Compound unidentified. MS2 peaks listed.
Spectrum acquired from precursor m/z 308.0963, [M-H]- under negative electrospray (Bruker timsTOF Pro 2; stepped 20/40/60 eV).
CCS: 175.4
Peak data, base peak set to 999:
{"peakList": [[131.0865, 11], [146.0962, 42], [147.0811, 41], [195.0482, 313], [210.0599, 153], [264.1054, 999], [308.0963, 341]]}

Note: [M-H]- assumed; M = 308.0963 + 1.0073 = 309.1036 Da.
A 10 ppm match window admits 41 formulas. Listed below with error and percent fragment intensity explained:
C15H19NO4S +0.3 ppm, 100%
C13H13F2N5O2 -0.5 ppm, 100%
C14H17FN3O2P -2.2 ppm, 100%
C12H17F2NO6 +3.8 ppm, 100%
C11H15N7O2S +9.0 ppm, 100%
Tied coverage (C15H19NO4S / C13H13F2N5O2). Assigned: C15H19NO4S | +0.3 ppm | RDBE 7
Major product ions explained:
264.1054 C14H18NO2S-, loss of carbon dioxide (CO2)
210.0599 C10H12NO2S-, loss of C5H6O2
195.0482 C10H11O2S-, loss of C5H7NO2
Bond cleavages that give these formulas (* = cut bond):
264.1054 *C1CCN(S(=O)(=O)c2ccc3c(c2)CCCC3)C1
210.0599 *N(*)S(=O)(=O)c1ccc2c(c1)CCCC2
195.0482 *S(=O)(=O)c1ccc2c(c1)CCCC2
The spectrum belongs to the C15H19NO4S compound O=C(O)C1CCN(S(=O)(=O)c2ccc3c(c2)CCCC3)C1.
